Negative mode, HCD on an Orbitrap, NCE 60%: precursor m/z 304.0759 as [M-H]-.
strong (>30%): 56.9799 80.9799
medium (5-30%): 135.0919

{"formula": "C14H15N3O3S"}
